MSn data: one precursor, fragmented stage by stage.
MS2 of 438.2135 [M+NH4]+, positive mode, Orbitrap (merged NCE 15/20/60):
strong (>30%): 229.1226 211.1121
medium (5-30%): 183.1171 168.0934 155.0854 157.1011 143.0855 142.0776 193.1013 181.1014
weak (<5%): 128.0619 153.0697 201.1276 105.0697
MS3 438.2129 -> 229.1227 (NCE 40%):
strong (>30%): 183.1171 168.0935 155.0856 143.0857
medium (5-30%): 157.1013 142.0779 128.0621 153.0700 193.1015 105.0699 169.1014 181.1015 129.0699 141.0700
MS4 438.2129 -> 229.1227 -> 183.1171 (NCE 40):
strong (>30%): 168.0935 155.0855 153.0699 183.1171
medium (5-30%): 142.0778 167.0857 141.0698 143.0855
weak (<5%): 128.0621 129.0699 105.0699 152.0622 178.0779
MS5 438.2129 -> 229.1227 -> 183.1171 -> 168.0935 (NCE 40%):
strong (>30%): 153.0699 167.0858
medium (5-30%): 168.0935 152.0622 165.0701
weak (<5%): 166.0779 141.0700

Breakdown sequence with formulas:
C22H32NO8+ -(C7H15NO6)-> C15H17O2+ -(CH2O2)-> C14H15+ -(CH3)-> C13H12+
Formula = C22H28O8
Class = Lipids and lipid-like molecules > Prenol lipids
Smiles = O=C1OC2C=C(C)C(OC(C)=O)CC=C(C)CC(OC(=O)C(=CCO)CO)C2C1=C
Main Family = Asteraceae
